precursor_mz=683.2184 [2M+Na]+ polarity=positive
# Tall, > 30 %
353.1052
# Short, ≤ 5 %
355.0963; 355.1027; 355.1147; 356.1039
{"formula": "C16H18N4O2S", "precursor_ion": "C32H36N8NaO4S2+", "instrument": "Bruker timsTOF Pro 2", "collision_energy": "20 eV", "ccs": "273.9"}
